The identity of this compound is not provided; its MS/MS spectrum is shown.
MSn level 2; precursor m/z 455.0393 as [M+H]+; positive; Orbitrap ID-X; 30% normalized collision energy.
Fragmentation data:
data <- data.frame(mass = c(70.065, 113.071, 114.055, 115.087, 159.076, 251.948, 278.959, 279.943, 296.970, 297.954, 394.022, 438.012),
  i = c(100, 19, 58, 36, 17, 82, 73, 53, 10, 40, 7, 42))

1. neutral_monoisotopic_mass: 454.0310
2. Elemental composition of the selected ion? C17H20BrN4O4S+
3. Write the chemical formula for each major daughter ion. 278.959 C11H8BrN2S+, 251.948 C10H7BrNS+, 70.065 C4H8N+
4. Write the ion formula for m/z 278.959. C11H8BrN2S+
5. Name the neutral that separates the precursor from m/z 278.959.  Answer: C6H12N2O4
6. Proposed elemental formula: C17H19BrN4O4S
7. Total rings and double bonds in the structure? 10
8. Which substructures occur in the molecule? carboxylic acid; amide; urea; benzene ring; thiazole; aryl bromide
9. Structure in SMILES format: NC(=O)NCCCC(NC(=O)Cc1csc(-c2cccc(Br)c2)n1)C(=O)O
